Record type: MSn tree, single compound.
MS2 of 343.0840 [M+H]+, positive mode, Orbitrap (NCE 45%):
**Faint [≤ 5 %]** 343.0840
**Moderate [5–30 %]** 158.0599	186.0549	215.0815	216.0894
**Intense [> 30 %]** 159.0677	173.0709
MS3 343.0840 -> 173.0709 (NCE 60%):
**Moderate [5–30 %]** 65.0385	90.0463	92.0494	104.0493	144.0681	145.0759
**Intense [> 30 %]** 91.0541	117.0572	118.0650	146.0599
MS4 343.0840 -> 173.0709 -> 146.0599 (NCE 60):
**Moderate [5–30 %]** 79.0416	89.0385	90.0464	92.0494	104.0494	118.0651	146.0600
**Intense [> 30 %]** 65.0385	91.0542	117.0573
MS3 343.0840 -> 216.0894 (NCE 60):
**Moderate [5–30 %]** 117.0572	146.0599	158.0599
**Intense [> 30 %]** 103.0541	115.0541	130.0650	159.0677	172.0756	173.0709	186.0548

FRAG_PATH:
C18H16ClN2O3+ -(C8H7ClO2)-> C10H9N2O+ -(CHN)-> C9H8NO+
C18H16ClN2O3+ -(C6H4ClO)-> C12H12N2O2+
Formula	C18H15ClN2O3
Smiles	O=C(COc1ccc(Cl)cc1)NCc1cncc(-c2ccco2)c1
